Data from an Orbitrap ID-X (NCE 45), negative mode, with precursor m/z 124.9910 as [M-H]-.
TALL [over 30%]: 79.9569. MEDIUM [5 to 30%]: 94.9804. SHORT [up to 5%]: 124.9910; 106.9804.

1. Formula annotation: C2H6O4S
2. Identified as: Isethionic acid
3. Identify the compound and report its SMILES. O=S(=O)(O)CCO
